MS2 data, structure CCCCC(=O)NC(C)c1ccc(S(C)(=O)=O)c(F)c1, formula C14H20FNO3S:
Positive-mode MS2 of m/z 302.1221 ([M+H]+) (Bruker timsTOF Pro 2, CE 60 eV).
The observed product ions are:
75.0241  5, 91.0553  100, 95.0301  20 C6H4F+, 96.0380  14 C6H5F+, 101.0395  15, 102.0924  12 C5H12NO+, 109.0459  86 C7H6F+, 111.0617  16, 119.0501  8, 121.0456  10 C8H6F+, 122.0537  9 C8H7F+, 139.0564  34
